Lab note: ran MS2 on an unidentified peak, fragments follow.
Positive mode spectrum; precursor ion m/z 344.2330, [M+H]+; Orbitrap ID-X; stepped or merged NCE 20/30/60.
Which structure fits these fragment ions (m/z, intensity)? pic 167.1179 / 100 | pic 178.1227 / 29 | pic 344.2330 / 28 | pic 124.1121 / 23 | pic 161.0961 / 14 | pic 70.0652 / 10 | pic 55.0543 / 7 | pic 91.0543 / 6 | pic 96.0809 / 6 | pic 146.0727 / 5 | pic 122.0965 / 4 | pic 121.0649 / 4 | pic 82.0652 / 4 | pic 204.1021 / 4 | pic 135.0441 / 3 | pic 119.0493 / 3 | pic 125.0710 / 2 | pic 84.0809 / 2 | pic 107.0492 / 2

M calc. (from [M+H]+): 344.2330 - 1.0073 = 343.2257 Da
A 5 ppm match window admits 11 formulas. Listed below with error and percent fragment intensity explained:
C20H29N3O2 -0.7 ppm, 100%
C13H26FN9O +3.8 ppm, 97%
C17H30FN3O3 -4.1 ppm, 90%
Peak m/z 204.1021 is consistent with C12H14NO2+, a subformula of C20H29N3O2 but not of C13H26FN9O.
Formula C20H29N3O2 matches the most product ion signal (-0.7 ppm, 8 rings plus double bonds).
Assign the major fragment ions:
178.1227 C11H16NO+, loss of C9H14N2O
167.1179 C9H15N2O+, loss of C11H15NO
161.0961 C11H13O+, loss of C9H17N3O
146.0727 C10H10O+, loss of C10H20N3O
124.1121 C8H14N+, loss of C12H16N2O2
96.0809 C6H10N+, loss of C14H20N2O2
91.0543 C7H7+, loss of C13H23N3O2; benzyl/tropylium
70.0652 C4H8N+, loss of C16H22N2O2; pyrrolinium (proline/pyrrolidine immonium)
55.0543 C4H7+, loss of C16H23N3O2
Fragment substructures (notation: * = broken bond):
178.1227 *N1CCC(c2ccc(OC)cc2)C1
167.1179 *C(=O)NC1CCN(C2CC2)CC1
161.0961 *CCC(C*)c1ccc(OC)cc1
124.1121 *C1CCN(C2CC2)CC1
Verdict: COc1ccc(C2CCN(C(=O)NC3CCN(C4CC4)CC3)C2)cc1 (formula C20H29N3O2).
